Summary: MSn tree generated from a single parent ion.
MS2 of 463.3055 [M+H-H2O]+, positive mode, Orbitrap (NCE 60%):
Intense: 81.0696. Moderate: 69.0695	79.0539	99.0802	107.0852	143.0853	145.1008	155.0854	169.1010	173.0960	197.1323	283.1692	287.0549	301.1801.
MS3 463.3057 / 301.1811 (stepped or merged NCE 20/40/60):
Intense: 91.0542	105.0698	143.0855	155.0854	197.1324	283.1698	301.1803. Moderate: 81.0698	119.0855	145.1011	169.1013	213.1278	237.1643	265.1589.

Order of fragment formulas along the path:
C27H43O6+, minus C8H18O3 gives C19H25O3+
- What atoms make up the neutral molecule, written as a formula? C27H44O7
- Natural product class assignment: Terpenoids / Steroids
- Name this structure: 20-HYDROXYECDYSONE
- Propose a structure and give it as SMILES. CC12CCC3C(=CC(=O)C4CC(O)C(O)CC43C)C1(O)CCC2C(C)(O)C(O)CCC(C)(C)O
